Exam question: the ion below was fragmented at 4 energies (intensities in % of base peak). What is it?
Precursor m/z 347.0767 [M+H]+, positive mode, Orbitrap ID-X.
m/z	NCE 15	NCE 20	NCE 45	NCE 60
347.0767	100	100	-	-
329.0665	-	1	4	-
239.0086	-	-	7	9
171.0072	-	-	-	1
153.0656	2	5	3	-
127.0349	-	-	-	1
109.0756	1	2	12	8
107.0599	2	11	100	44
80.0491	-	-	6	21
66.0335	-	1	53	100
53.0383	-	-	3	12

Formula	C16H12F2N4OS
Smiles	Cc1ncnc(C(=O)Nc2nc(-c3ccc(F)cc3F)cs2)c1C
Name	N-[4-(2,4-Difluorophenyl)-1,3-thiazol-2-yl]-5,6-dimethylpyrimidine-4-carboxamide
